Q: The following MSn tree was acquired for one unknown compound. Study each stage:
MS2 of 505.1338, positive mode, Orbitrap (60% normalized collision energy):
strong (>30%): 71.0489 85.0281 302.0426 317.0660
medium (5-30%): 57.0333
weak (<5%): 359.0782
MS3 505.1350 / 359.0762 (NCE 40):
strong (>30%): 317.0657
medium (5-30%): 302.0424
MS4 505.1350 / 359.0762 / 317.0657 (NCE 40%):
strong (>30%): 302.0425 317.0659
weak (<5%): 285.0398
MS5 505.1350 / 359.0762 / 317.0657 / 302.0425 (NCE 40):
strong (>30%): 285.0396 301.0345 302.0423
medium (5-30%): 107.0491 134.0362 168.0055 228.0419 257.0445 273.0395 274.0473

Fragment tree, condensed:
C24H25O12+, minus C6H10O4 gives C18H15O8+, minus C2H2O gives C16H13O7+, minus CH3 gives C15H10O7+
{"adduct": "[M+H]+", "formula": "C24H24O12", "class": "Phenylpropanoids and polyketides > Flavonoids > Flavonoid glycosides", "smiles": "COc1cc(O)c2c(=O)c(OC3OC(C)C(O)C(O)C3O)c(-c3ccc(O)cc3)oc2c1OC(C)=O"}
